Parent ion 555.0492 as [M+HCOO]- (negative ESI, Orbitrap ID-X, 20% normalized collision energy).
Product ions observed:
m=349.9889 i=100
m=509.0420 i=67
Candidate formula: C18H19IN6O4. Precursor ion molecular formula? C19H20IN6O6-. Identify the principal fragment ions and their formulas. 509.0420 C18H18IN6O4-. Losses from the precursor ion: CH2O2 (formic acid from the adduct) to 509.0420. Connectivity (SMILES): CNC(=O)C1OC(n2cnc3c(NCc4cccc(I)c4)ncnc32)C(O)C1O. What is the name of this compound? Ib-meca.
